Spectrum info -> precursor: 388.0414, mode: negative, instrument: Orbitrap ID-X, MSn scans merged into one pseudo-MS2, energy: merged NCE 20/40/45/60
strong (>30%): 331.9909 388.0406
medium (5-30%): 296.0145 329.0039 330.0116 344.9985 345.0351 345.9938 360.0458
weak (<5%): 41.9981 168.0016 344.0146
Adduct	[M-H]-
Formula	C19H14Cl2FN3O
Class	Alkaloids and derivatives / Harmala alkaloids
Smiles	CC1Cc2c([nH]c3cc(Cl)c(F)cc23)C2(N1)C(=O)Nc1ccc(Cl)cc12
Name	Cipargamin
